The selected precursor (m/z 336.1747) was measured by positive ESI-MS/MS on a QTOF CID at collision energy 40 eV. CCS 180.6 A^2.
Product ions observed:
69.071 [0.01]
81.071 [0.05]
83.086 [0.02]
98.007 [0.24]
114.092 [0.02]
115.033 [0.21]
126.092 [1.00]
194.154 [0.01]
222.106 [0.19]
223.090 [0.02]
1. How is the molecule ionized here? [M+H]+
2. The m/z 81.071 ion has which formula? C6H9+
3. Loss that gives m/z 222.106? C6H10O2
4. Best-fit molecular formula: C17H25N3O2S
5. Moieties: amide; thiazole
6. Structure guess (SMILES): O=C(NCc1cscn1)C1CCC(NC(=O)C2CCCC2)CC1
